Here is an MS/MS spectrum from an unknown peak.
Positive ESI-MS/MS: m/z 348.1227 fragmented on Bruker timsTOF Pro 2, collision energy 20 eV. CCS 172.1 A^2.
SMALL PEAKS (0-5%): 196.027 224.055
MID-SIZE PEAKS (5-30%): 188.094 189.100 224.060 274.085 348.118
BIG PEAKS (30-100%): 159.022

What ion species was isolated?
[M+H]+
What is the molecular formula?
C13H21N3O6S
List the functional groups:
ester; sulfonamide; pyrazole
Please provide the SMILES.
CCOC(=O)C(C(=O)OCC)N(C)S(=O)(=O)c1cnn(C)c1C
